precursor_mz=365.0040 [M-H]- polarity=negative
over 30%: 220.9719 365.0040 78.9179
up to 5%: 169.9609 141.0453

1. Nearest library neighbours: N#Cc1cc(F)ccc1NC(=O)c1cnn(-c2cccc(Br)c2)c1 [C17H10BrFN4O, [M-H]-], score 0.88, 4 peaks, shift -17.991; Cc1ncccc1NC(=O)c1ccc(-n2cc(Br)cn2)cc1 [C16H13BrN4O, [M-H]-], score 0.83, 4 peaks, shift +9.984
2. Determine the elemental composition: C17H11BrN4O
3. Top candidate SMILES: N#Cc1ccc(NC(=O)c2ccn(-c3cccc(Br)c3)n2)cc1
4. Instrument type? Bruker timsTOF Pro 2
5. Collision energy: stepped 20/40/60 eV
6. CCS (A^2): 194.7
